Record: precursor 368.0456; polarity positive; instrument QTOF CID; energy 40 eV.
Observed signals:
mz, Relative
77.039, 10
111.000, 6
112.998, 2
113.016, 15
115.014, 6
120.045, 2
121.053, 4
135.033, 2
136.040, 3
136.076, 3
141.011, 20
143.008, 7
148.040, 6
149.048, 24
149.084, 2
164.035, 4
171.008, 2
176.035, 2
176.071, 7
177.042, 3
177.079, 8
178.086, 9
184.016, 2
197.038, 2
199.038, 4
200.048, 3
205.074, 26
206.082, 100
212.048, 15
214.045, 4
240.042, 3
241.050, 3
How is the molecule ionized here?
[M+H]+
Top-ranked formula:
C17H15Cl2NO4
Which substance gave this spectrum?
N-(8-chloro-3,4-dihydro-2H-1,5-benzodioxepin-7-yl)-2-(2-chlorophenoxy)acetamide
Deduced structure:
c1ccc(Cl)c(OCC(=O)Nc2cc3c(cc2Cl)OCCCO3)c1
